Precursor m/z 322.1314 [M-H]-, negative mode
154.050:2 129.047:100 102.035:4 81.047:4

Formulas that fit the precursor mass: C17H17N5O2 (+1.4 ppm), C14H21ClF3N3 (+3.3 ppm), C9H22ClN9S (-6.4 ppm), C14H21N5O2S (-9.0 ppm), C8H20F3N5O5 (-9.2 ppm); 36 CHNOPSFCl formulas within 10 ppm
Which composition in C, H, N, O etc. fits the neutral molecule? C17H17N5O2
Main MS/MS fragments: 129.047 C8H5N2-; 102.035 C7H4N-; 81.047 C4H5N2-
Calculate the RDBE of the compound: 12
Identify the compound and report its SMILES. Cn1nccc1C1OCCC1NC(=O)c1ccnc2ccncc12
Assigned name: N-[(2S,3S)-2-(1-methyl-1H-pyrazol-5-yl)oxolan-3-yl]-1,6-naphthyridine-4-carboxamide
MS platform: Bruker timsTOF Pro 2
Energy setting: 60 eV
Collision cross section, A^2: 176.0
